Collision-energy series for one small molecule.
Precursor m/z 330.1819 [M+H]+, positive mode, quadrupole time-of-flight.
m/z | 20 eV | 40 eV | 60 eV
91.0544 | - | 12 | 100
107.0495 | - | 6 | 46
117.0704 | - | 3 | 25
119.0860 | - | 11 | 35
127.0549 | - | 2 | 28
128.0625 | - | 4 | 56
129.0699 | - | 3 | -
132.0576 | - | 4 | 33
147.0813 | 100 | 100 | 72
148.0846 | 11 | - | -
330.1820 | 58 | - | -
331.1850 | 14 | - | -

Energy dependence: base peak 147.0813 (C10H11O+) at low CE -> 91.0544 (C7H7+) at high CE.
{"formula": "C18H23N3O3", "smiles": "Cc1nnc(C2CN(CCc3ccc4c(c3)CCO4)CC(C)O2)o1", "name": "(2R,6R)-4-[2-(2,3-dihydro-1-benzofuran-5-yl)ethyl]-2-methyl-6-(5-methyl-1,3,4-oxadiazol-2-yl)morpholine"}
